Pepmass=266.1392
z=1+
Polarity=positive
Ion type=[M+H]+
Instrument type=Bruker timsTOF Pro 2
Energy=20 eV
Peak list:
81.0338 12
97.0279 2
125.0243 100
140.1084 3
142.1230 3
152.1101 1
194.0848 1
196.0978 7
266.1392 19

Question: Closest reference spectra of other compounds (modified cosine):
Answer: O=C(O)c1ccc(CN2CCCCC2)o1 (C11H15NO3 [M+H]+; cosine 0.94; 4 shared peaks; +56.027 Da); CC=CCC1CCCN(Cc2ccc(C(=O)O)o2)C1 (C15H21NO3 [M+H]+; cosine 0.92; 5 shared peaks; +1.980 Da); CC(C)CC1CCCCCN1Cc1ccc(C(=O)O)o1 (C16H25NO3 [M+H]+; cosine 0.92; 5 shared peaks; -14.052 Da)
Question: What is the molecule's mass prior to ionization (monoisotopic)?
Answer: 265.1314
Question: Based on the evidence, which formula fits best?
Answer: C14H19NO4
Question: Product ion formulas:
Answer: 196.0978 C10H14NO3+; 140.1084 C8H14NO+; 125.0243 C6H5O3+; 81.0338 C5H5O+
Question: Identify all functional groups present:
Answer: carboxylic acid, tertiary amine, furan
Question: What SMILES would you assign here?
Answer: O=C(O)c1ccc(CN(CC2CCOC2)C2CC2)o1
